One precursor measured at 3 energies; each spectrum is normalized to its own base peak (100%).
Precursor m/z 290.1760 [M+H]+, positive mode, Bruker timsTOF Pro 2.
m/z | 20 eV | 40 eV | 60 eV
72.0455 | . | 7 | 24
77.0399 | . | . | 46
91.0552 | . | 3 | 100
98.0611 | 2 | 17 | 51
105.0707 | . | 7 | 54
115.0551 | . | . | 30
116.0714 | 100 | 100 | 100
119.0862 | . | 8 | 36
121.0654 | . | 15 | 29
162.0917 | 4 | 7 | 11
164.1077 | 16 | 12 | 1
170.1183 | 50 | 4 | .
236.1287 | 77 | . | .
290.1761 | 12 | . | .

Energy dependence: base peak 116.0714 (C5H10NO2+) at low CE -> 91.0552 (C7H7+) at high CE.
FRAGMENTS: 236.1287 C13H18NO3+; 170.1183 C9H16NO2+; 164.1077 C10H14NO+; 162.0917 C10H12NO+; 121.0654 C8H9O+; 119.0862 C9H11+; 116.0714 C5H10NO2+; 115.0551 C9H7+
FORMULA: C17H23NO3
SMILES: C1CN(C(=O)C(C)OCC2CC2)Cc2cc(C)ccc2O1
